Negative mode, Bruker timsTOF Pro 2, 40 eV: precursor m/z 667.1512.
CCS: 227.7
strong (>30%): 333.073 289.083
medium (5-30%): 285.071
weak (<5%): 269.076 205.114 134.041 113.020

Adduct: [2M-H]-
Formula: C13H16F2N2O4S
Smiles: CC(C(=O)O)N1CCN(S(=O)(=O)c2c(F)cccc2F)CC1
